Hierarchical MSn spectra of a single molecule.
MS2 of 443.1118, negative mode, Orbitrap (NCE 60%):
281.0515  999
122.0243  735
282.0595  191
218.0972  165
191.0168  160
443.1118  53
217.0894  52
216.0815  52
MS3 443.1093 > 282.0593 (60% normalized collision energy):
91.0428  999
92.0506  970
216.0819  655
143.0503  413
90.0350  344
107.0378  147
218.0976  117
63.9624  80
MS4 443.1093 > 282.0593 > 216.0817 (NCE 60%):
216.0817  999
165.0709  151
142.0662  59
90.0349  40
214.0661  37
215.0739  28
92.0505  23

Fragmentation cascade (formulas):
C22H23N2O4S2- -(C6H11NO2S)-> C16H12NO2S-
Note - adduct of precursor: [M-H]-
Which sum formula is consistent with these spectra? C22H24N2O4S2
Propose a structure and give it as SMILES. O=S(=O)(Nc1ccc(S(=O)(=O)NC2CCCCC2)cc1)c1ccc2ccccc2c1
Can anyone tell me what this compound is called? N-{4-[(cyclohexylamino)sulfonyl]phenyl}-2-naphthalenesulfonamide
